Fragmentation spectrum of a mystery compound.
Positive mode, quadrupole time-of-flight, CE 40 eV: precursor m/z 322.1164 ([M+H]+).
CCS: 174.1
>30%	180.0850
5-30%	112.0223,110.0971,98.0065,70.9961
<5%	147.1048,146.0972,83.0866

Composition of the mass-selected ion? C14H20N5S2+
Q: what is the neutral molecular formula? C14H19N5S2
What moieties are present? aniline nitrogen; thioether; thiazole; pyrimidine
Inferred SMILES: Nc1cc(N)nc(SCc2csc(C3CCCCC3)n2)n1
